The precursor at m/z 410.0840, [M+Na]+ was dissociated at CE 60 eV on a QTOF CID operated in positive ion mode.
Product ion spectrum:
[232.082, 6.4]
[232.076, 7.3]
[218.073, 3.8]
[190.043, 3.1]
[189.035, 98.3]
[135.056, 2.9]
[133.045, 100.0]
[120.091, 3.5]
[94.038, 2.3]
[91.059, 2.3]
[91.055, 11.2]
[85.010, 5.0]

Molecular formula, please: C20H18FNO4S. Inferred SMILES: O=C(NCCS(=O)(=O)Cc1ccccc1)c1ccc(-c2ccccc2F)o1.
